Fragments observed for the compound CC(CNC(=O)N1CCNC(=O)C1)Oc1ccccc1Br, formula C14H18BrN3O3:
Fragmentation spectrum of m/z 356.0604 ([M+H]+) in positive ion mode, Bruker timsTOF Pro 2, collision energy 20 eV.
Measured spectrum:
73.0768 4 C3H9N2+
99.0561 11 C4H7N2O+
101.0717 4 C4H9N2O+
127.0509 7 C5H7N2O2+
139.0870 10 C7H11N2O+
156.1139 10 C7H14N3O+
167.0825 3 C8H11N2O2+
184.1086 100 C8H14N3O2+
356.0620 9 C14H19BrN3O3+
